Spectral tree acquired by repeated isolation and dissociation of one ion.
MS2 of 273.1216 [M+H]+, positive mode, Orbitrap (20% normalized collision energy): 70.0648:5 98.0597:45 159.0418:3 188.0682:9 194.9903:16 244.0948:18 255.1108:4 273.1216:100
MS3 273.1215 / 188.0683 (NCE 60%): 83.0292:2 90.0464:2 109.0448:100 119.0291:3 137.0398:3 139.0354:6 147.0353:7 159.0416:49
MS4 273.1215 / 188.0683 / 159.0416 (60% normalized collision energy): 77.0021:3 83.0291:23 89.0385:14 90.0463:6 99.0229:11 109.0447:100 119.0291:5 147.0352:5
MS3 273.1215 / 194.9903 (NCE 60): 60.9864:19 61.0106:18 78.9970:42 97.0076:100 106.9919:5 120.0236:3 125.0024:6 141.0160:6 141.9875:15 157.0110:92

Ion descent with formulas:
C13H16F3N2O+, minus C4H7NO gives C9H9F3N+, minus CH3N gives C8H6F3+
Question: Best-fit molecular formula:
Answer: C13H15F3N2O
Question: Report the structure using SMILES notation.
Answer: O=C(NCc1cccc(C(F)(F)F)c1)C1CCNC1
